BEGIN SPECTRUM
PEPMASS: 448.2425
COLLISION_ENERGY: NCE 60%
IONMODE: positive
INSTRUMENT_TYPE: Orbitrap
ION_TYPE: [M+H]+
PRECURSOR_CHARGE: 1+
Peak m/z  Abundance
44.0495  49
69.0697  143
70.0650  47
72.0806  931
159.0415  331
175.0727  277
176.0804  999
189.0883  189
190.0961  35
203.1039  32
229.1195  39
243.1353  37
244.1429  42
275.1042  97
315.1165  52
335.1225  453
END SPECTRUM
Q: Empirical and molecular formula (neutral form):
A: C22H28F3N7
Q: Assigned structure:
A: CC(C1CC1)n1cnc2c(NCc3cccc(C(F)(F)F)c3)nc(NCCN(C)C)nc21
